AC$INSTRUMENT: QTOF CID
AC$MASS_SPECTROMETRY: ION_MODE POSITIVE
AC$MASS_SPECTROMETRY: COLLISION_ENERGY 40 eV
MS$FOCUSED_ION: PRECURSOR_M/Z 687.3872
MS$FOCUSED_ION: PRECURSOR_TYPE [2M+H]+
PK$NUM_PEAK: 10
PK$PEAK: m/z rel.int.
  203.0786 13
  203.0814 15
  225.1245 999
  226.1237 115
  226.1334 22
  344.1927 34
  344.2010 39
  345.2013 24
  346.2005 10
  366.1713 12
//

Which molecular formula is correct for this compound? C19H25N3O3
Assigned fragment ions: 225.1245 C11H17N2O3+
Annotated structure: O=C(NCC(=O)N1CCc2ccccc21)N1CCC2(CCOCC2)C1
